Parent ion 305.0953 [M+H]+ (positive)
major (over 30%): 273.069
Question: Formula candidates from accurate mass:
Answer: C15H16N2O3S (-0.5 ppm), C11H19ClF2O5 (-2.9 ppm), C10H19F3N2OS2 (-3.5 ppm); 30 CHNOPSFCl formulas within 5 ppm
Question: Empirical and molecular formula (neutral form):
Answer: C15H16N2O3S
Question: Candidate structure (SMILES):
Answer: CCc1c(C)sc(NC(=O)c2ccncc2)c1C(=O)OC
Question: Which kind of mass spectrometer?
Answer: Orbitrap ID-X
Question: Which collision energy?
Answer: NCE 30%
